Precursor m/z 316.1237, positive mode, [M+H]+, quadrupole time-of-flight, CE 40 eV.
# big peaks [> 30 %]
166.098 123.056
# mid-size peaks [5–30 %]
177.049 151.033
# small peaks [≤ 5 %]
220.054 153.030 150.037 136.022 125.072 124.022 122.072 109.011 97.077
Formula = C15H17N5OS
Smiles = Cc1cc(C(=O)NCCNc2nc3ccccc3s2)n(C)n1
